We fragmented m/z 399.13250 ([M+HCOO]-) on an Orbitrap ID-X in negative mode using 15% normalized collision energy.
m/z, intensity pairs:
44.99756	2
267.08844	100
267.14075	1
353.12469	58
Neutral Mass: 354.1346
Precursor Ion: C18H24ClN2O6-
Formula: C17H23ClN2O4
Rdbe: 7
Groups: ester; amide; methoxy; benzene ring; aryl chloride
Smiles: COC(=O)CCNC(=O)C(CC(C)C)NC(=O)c1ccc(Cl)cc1
